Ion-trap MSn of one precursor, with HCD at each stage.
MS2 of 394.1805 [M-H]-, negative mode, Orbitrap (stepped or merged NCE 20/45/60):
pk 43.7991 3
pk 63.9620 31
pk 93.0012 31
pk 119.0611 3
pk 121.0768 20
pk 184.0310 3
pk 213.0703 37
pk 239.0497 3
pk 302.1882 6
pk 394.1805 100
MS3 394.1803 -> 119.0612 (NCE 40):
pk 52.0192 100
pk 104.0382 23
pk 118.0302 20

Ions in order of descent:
C19H28N3O4S- -(C12H21NO4S)-> C7H7N2-
{"formula": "C19H29N3O4S", "smiles": "CCS(=O)(=O)Nc1ccc(NC(=O)NC2C(C)C(OC)C23CCC3)cc1C"}
